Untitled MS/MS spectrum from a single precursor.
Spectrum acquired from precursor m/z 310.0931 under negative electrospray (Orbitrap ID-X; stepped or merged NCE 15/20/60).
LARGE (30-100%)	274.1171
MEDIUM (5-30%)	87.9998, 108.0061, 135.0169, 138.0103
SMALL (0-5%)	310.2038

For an [M+Cl]- ion, the uncharged species has mass 310.0931 - 34.9694 = 275.1237 Da.
Even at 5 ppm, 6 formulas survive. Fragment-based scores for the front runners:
C10H21N5S2 -0.5 ppm, 20%
C15H15F2N3 +1.1 ppm, 21%
C10H13N9O -2.2 ppm, 4%
C9H17N5O5 +2.7 ppm, 20%
C12H16F3N3O -3.1 ppm, 96%
m/z 135.0169 fits C4H2F3N2- from C12H16F3N3O but has no sub-formula in C15H15F2N3.
Formula C12H16F3N3O matches the most product ion signal (-3.1 ppm, 5 rings plus double bonds).
Diagnostic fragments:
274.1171 C12H15F3N3O-, loss of hydrogen chloride (ClH)
138.0103 C5HFN3O-, loss of C7H15ClF2
135.0169 C4H2F3N2-, loss of C8H14ClNO
Here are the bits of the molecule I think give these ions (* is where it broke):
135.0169 *c1[nH]ncc1C(F)(F)F
Our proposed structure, CC(C)C1CC(NC(=O)c2[nH]ncc2C(F)(F)F)C1, matches the formula C12H16F3N3O.
